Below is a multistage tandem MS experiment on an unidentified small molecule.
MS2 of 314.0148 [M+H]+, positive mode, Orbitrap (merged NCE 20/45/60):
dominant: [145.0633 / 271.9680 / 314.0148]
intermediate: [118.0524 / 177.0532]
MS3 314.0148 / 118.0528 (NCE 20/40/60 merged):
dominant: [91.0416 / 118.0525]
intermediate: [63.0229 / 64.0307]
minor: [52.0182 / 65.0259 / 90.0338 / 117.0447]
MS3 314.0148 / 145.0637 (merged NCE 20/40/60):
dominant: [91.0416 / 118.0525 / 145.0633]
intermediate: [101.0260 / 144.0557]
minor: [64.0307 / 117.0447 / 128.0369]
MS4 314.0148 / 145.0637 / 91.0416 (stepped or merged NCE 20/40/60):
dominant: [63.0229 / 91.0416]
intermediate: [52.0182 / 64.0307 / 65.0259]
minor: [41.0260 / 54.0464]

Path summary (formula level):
C11H13IN3+, minus C3H6I gives C8H7N3+, minus C2H2N2 gives C6H5N+
formula: C11H12IN3
smiles: CC(C)Nc1ncnc2ccc(I)cc12
name: 6-iodo-N-(propan-2-yl)quinazolin-4-amine
